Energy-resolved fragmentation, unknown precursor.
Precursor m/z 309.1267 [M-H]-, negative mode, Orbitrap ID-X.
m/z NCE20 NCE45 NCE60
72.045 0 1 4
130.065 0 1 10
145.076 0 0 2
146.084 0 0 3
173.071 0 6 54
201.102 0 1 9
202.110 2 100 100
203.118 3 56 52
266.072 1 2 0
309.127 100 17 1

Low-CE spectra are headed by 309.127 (C15H21N2O3S-); high-CE spectra are headed by 202.110 (C12H14N2O-).
- Can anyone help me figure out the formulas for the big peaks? 203.118 C12H15N2O-, 202.110 C12H14N2O-, 173.071 C10H9N2O-
- Formula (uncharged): C15H22N2O3S
- Output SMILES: CCC(=O)N1CCCc2cc(NS(=O)(=O)C(C)C)ccc21
